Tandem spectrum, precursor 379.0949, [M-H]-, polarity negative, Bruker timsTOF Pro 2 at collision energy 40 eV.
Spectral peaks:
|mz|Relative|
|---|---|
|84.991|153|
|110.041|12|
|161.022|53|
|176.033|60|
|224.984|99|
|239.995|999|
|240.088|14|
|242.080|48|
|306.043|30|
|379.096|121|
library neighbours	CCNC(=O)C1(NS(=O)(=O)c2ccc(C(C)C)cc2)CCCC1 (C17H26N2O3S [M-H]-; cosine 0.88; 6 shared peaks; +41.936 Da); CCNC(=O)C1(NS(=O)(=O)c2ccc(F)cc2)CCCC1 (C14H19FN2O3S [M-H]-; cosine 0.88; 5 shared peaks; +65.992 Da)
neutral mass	380.1018
formula	C15H19F3N2O4S
fragments	239.995 C7H5F3NO3S-, 224.984 C7H4F3O3S-, 84.991 CF3O-
smiles	C(=O)(NCC)C1(NS(=O)(=O)c2ccc(OC(F)(F)F)cc2)CCCC1
name	N-ethyl-1-[4-(trifluoromethoxy)benzenesulfonamido]cyclopentane-1-carboxamide
